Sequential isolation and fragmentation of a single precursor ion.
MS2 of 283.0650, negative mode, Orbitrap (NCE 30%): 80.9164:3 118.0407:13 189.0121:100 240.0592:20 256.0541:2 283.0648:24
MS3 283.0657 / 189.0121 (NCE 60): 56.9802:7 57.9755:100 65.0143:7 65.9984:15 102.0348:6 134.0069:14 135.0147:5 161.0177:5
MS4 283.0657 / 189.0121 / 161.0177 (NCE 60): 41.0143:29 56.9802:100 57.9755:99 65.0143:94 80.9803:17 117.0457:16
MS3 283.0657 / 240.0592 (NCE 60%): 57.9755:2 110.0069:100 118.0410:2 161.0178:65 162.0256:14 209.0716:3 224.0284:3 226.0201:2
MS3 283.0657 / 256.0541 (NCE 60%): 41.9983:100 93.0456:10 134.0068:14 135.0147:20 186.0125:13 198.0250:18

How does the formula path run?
C14H11N4OS-, minus C5H6N2 gives C9H5N2OS-, minus CO gives C8H5N2S-
C14H11N4OS-, minus CHNO gives C13H10N3S-
C14H11N4OS-, minus CHN gives C13H10N3OS-
How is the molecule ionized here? [M-H]-. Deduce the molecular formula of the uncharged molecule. C14H12N4OS. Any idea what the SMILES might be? Cc1ccc2[nH]c(N)nc(=O)c2c1Sc1ccncc1. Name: Nolatrexed.
